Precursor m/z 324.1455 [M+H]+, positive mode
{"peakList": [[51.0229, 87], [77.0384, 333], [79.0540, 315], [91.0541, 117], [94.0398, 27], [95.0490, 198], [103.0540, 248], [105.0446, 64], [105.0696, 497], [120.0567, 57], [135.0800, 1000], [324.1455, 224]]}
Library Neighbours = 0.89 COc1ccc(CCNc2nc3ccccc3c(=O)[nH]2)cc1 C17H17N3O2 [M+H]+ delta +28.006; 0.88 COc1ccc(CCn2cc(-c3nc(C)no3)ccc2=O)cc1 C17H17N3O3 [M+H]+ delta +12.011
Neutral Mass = 323.1382
Candidate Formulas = C17H17N5O2 (0.0 ppm), C10H22F4N3O2P (-1.1 ppm), C16H21NO6 (+4.1 ppm); 17 CHNOPSFCl formulas within 5 ppm
Formula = C17H17N5O2
Precursor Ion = C17H18N5O2+
Fragments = 135.0800 C9H11O+; 105.0696 C8H9+; 77.0384 C6H5+
Diagnostic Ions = 91.0541 = benzyl/tropylium; 77.0384 = phenyl
Smiles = COc1ccccc1CCNC(=O)c1ccc(-n2cccn2)nn1
Instrument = Orbitrap ID-X, MSn scans merged into one pseudo-MS2
Collision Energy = stepped or merged NCE 20/30/40/60
